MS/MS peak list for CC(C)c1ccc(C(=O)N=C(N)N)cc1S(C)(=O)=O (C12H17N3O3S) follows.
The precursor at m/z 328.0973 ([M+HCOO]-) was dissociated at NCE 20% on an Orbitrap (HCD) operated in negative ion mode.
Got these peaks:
> 30 % at m/z 282.0905 [C12H16N3O3S-].
5–30 % at m/z 240.0688.
≤ 5 % at m/z 44.9977.
